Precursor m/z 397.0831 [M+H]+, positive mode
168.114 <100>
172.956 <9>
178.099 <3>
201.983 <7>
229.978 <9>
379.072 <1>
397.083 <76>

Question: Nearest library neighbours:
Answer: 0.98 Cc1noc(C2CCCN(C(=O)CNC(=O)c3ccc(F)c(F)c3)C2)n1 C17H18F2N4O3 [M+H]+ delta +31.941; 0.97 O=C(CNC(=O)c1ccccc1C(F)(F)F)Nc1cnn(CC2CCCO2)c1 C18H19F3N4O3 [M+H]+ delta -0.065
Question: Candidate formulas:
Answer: C17H18Cl2N4O3 (+0.6 ppm), C13H13FN8O4S (-1.6 ppm), C13H22Cl2F3N2O2P (+2.6 ppm); 221 CHNOPSFCl formulas within 10 ppm
Question: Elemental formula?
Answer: C17H18Cl2N4O3
Question: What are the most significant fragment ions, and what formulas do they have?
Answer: 229.978 C9H6Cl2NO2+, 201.983 C8H6Cl2NO+, 172.956 C7H3Cl2O+, 168.114 C8H14N3O+
Question: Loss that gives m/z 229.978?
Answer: C8H13N3O
Question: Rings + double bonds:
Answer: 10
Question: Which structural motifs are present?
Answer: amide; benzene ring; pyrazole; aryl chloride
Question: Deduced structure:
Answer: O=C(CNC(=O)c1ccc(Cl)c(Cl)c1)Nc1cnn(CC2CCCO2)c1
Question: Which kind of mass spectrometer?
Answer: Bruker timsTOF Pro 2
Question: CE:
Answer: 20 eV
Question: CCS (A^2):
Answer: 202.5
